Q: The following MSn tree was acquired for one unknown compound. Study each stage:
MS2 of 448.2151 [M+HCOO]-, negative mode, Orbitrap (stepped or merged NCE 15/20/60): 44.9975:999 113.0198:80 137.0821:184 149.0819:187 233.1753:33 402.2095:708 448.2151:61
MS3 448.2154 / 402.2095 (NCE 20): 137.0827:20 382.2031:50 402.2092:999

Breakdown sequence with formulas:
C22H28F2N5O3-, minus CH2O2 gives C21H26F2N5O-
{"formula": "C21H27F2N5O", "smiles": "CCNc1cc(N2CCCC(CCC(=O)NCc3cc(F)cc(F)c3)C2)ncn1"}
